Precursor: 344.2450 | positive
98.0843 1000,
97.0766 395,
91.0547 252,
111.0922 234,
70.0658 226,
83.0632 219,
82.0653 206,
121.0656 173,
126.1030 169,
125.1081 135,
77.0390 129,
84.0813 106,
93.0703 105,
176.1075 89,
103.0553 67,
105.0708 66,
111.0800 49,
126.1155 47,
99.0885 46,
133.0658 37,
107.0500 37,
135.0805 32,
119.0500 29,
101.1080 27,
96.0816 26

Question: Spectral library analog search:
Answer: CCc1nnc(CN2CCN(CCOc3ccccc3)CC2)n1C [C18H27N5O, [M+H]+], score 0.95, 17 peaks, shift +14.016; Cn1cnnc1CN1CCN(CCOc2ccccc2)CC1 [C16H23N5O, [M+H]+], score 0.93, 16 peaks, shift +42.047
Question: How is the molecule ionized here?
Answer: [M+H]+
Question: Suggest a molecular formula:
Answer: C19H29N5O
Question: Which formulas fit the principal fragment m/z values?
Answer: 111.0922 C6H11N2+; 98.0843 C5H10N2+; 97.0766 C5H9N2+; 91.0547 C7H7+; 70.0658 C4H8N+
Question: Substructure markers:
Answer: 77.0390 = phenyl
Question: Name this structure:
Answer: 1-{[4-methyl-5-(propan-2-yl)-4H-1,2,4-triazol-3-yl]methyl}-4-(2-phenoxyethyl)piperazine
Question: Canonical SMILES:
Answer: CC(C)c1nnc(CN2CCN(CCOc3ccccc3)CC2)n1C
Question: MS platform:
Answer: Bruker timsTOF Pro 2
Question: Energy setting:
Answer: 60 eV
Question: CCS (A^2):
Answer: 184.5
